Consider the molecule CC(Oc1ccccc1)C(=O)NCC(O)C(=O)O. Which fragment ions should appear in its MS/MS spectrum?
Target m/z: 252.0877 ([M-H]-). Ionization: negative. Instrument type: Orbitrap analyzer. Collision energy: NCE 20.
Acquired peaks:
mz=44.9977, int=44, ion=CHO2-
mz=89.0239, int=38, ion=C3H5O3-
mz=92.0501, int=38
mz=93.0341, int=87, ion=C6H5O-
mz=104.0348, int=82, ion=C3H6NO3-
mz=164.0711, int=92, ion=C9H10NO2-
mz=180.0660, int=55
mz=252.0871, int=1000, ion=C12H14NO5-
